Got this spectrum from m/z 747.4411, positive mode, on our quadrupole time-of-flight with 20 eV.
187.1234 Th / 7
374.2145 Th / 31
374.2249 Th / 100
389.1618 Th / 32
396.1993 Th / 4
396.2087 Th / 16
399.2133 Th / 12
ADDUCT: [2M+H]+
NEUTRAL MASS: 373.2154
FORMULA: C24H27N3O
SMILES: Cc1ccc(CN(C(=O)NCc2cccn2C)C2CCc3ccccc32)cc1
NAME: 1-(2,3-dihydro-1H-inden-1-yl)-3-[(1-methyl-1H-pyrrol-2-yl)methyl]-1-[(4-methylphenyl)methyl]urea
